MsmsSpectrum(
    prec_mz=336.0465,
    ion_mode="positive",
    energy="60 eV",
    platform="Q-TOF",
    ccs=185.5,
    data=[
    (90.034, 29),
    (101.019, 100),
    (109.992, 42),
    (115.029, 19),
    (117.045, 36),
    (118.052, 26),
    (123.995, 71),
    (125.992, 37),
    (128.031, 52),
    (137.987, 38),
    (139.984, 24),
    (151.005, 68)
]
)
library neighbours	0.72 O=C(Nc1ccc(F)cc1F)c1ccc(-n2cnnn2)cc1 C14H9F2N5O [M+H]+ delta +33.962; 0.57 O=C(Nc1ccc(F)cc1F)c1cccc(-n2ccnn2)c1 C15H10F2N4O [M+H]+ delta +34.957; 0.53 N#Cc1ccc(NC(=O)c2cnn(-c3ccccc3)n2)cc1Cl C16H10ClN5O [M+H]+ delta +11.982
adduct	[M+H]+
neutral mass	335.0385
formula	C14H8ClF2N5O
precursor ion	C14H9ClF2N5O+
name	2-chloro-N-(2,4-difluorophenyl)-4-(1H-1,2,3,4-tetrazol-1-yl)benzamide
smiles	c1c(F)ccc(NC(=O)c2ccc(-n3cnnn3)cc2Cl)c1F
